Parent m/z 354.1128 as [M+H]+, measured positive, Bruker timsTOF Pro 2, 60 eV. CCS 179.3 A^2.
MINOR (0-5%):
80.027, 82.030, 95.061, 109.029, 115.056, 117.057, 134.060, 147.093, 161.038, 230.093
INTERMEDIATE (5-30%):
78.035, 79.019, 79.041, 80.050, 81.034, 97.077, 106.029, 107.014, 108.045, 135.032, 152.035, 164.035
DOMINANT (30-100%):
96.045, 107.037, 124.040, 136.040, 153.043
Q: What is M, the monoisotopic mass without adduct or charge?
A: 353.1045
Q: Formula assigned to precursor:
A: C15H20N3O5S+
Q: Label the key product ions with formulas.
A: 136.040 C7H6NO2+, 124.040 C6H6NO2+, 108.045 C6H6NO+, 107.037 C6H5NO+, 107.014 C6H3O2+
Q: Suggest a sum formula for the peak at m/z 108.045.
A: C6H6NO+
Q: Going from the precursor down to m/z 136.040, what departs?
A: C8H14N2O3S
Q: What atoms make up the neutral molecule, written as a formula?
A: C15H19N3O5S
Q: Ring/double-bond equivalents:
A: 8
Q: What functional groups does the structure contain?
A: carboxylic acid, aniline nitrogen, sulfonamide, benzene ring, pyrazole
Q: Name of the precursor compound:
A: 3-(1,4-dimethyl-1H-pyrazole-5-sulfonamido)-4-propoxybenzoic acid
Q: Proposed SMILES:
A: CCCOc1ccc(C(=O)O)cc1NS(=O)(=O)c1c(C)cnn1C
